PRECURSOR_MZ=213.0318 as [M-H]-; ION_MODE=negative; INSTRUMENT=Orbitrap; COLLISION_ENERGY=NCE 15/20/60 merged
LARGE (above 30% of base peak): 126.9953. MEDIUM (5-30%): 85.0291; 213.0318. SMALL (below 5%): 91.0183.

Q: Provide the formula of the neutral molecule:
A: C10H11ClO3
Q: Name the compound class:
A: Phenoxyacetic acid derivatives
Q: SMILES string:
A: C(C)(C)(Oc1ccc(Cl)cc1)C(=O)O
Q: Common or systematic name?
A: clofibric acid
